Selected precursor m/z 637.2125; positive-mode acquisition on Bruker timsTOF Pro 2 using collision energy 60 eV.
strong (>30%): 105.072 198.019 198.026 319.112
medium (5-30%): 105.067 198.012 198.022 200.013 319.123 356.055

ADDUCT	[2M+H]+
NEUTRAL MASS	318.1038
PRECURSOR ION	C32H37N4O6S2+
FRAGMENTS	198.022 C8H8NO3S+
FORMULA	C16H18N2O3S
RDBE	9
GROUPS	amide, aniline nitrogen, sulfonamide, benzene ring
SMILES	N(CCc1ccccc1)C(=O)c1ccc(NS(C)(=O)=O)cc1
